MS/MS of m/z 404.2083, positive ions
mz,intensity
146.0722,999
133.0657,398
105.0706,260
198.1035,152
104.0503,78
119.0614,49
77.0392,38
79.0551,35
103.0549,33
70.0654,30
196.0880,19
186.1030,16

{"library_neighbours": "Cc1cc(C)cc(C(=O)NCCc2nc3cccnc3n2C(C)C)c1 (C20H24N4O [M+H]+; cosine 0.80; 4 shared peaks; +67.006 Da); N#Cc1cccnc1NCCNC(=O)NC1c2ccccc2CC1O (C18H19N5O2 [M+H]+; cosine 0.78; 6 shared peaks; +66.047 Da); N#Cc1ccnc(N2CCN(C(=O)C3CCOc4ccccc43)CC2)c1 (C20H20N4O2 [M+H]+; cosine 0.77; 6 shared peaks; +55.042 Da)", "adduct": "[M+H]+", "neutral_mass": "403.2008", "formula": "C23H25N5O2", "fragments": "146.0722 C8H8N3+, 133.0657 C9H9O+, 105.0706 C8H9+", "diagnostic_ions": "77.0392 = phenyl; 70.0654 = pyrrolinium (proline/pyrrolidine immonium)", "smiles": "c1(C(=O)NCC(=O)N2CCCC2c2nc(-c3ccccc3)n[nH]2)cc(C)cc(C)c1", "instrument": "Bruker timsTOF Pro 2", "collision_energy": "60 eV", "ccs": "196.8"}
